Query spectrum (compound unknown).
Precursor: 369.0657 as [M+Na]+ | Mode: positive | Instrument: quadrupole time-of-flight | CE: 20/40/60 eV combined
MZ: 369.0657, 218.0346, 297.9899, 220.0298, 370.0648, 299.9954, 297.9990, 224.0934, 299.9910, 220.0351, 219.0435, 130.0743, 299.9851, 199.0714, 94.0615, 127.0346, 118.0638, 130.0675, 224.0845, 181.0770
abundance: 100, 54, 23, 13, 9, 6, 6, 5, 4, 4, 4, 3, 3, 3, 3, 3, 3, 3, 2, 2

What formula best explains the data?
C14H19ClN2O4S
Can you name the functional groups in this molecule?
carboxylic acid; sulfonamide; benzene ring; pyrrolidine; aryl chloride
Enter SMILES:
C(CNS(=O)(=O)N1CCCC1)(Cc1ccc(Cl)cc1)C(=O)O
Annotated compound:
2-[(4-chlorophenyl)methyl]-3-[(pyrrolidine-1-sulfonyl)amino]propanoic acid
